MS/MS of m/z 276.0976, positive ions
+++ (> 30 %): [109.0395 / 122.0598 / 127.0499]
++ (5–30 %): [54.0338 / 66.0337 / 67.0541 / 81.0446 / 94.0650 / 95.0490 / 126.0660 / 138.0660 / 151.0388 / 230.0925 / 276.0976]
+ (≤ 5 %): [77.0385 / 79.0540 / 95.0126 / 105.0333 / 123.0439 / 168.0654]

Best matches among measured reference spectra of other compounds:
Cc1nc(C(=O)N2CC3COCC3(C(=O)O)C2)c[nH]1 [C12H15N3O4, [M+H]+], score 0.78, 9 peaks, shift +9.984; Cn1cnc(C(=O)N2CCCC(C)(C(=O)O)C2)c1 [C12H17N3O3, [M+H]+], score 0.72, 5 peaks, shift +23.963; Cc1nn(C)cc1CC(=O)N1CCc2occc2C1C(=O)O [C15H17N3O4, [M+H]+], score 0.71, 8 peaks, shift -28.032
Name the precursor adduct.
[M+H]+
Composition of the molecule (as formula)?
C13H13N3O4
Annotation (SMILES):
n1cc(C(=O)N2CCc3occc3C2C(=O)O)[nH]c1C
What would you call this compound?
5-(2-methyl-1H-imidazole-4-carbonyl)-4H,5H,6H,7H-furo[3,2-c]pyridine-4-carboxylic acid
Instrument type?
Orbitrap ID-X, MSn scans merged into one pseudo-MS2
CE:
stepped or merged NCE 20/30/40/60
